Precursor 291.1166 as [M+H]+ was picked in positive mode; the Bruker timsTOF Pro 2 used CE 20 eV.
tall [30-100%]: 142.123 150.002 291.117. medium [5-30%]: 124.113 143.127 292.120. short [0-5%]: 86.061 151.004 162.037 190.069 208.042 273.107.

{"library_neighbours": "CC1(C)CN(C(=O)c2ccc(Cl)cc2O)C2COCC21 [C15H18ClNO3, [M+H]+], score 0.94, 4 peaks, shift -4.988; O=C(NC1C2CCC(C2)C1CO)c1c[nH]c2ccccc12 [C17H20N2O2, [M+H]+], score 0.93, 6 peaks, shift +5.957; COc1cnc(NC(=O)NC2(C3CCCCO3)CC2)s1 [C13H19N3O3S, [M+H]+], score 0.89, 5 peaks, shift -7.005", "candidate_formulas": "C15H18N2O2S (+1.5 ppm), C13H20FO4P (+3.4 ppm), C13H23O3PS (-4.2 ppm); 38 CHNOPSFCl formulas within 10 ppm", "formula": "C15H18N2O2S", "fragments": "150.002 C7H4NOS+; 142.123 C8H16NO+; 124.113 C8H14N+", "rdbe": "8", "smiles": "CC1CN(C(=O)c2cc3sccc3[nH]2)CC2(CCC2)O1"}
